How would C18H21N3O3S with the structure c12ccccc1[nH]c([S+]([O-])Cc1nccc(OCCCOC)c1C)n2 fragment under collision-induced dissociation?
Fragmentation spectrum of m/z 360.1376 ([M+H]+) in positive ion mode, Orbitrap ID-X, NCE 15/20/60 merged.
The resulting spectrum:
WEAK (below 5%): m/z 73.0646, 122.0599, 210.1124
MEDIUM (5-30%): m/z 45.0333, 107.0727, 123.0677, 124.0755, 136.0757, 152.0164
STRONG (above 30% of base peak): m/z 150.0913, 195.1252, 242.0843
